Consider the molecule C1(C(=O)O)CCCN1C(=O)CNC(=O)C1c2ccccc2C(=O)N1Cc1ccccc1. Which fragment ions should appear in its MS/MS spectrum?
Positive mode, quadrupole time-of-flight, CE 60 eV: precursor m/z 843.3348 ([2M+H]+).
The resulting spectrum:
BEGIN PEAKS
x=116.0706 y=100.0
x=91.0541 y=69.0
x=279.1130 y=28.9
x=222.0912 y=23.0
x=70.0643 y=14.1
x=250.0858 y=6.0
END PEAKS
